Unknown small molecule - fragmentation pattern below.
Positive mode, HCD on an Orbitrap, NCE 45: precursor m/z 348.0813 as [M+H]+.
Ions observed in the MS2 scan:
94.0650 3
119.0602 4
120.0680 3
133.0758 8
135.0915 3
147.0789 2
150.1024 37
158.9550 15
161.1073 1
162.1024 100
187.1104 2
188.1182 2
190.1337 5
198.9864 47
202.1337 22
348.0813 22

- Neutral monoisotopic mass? 347.0746
- What's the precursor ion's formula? C15H19BrN5+
- Which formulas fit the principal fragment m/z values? 202.1337 C12H16N3+; 198.9864 C7H8BrN2+; 162.1024 C9H12N3+; 158.9550 C4H4BrN2+; 150.1024 C8H12N3+
- Which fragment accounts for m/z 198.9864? C7H8BrN2+
- What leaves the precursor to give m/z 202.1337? C3H3BrN2
- Formula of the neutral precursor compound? C15H18BrN5
- Degrees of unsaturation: 9
- Functional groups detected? aniline nitrogen; pyrazole; pyrimidine; aryl bromide
- Suggested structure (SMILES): Cc1cc(N2CC(Cn3cc(Br)cn3)C2)nc(C2CC2)n1
- What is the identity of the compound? 4-{3-[(4-bromo-1H-pyrazol-1-yl)methyl]azetidin-1-yl}-2-cyclopropyl-6-methylpyrimidine
